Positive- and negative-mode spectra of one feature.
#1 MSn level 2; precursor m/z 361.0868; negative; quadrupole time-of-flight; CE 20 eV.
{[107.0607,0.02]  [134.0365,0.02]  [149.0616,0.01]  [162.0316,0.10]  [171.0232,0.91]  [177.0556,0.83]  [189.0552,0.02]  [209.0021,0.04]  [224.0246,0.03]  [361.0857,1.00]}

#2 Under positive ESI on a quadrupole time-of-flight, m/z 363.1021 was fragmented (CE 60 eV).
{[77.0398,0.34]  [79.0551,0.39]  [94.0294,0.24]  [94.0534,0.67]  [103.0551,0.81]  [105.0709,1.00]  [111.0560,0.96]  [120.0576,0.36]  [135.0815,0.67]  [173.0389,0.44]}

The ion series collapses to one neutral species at 362.0941 from 361.0868 as [M-H]-, 362.0948 from 363.1021 as [M+H]+.
Formula: C17H18N2O5S
Can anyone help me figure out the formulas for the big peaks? from the [M-H]- precursor, 209.0021 C8H5N2O3S-, 177.0556 C10H9O3-, 171.0232 C6H7N2O2S-
Connectivity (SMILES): COc1ccc2c(c1)CC(C(=O)Nc1cc(S(C)(=O)=O)ccn1)CO2
